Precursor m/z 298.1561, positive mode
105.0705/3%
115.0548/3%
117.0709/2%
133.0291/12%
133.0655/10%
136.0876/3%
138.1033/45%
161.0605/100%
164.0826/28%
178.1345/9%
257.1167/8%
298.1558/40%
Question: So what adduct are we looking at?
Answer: [M+H]+
Question: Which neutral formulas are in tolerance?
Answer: C16H24ClNO2 (-2.5 ppm), C17H19N3O2 (+3.7 ppm), C11H21F2N3O4 (-4.0 ppm); 22 CHNOPSFCl formulas within 10 ppm
Question: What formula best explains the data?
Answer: C17H19N3O2
Question: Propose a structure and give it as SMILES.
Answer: C=CCOc1ccccc1C(=O)N1CCC(c2ncc[nH]2)C1
Question: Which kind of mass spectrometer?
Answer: Bruker timsTOF Pro 2
Question: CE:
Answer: 20 eV
Question: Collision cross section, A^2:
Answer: 167.4
